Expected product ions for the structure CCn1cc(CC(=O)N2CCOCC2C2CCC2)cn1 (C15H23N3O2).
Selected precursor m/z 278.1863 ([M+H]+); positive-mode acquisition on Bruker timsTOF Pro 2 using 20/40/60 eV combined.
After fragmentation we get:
# >30%
109.076 [C6H9N2+]; 278.187 [C15H24N3O2+]
# 5-30%
81.045 [C4H5N2+]; 137.071 [C7H9N2O+]; 142.123 [C8H16NO+]; 180.114 [C9H14N3O+]
# <5%
79.055 [C6H7+]
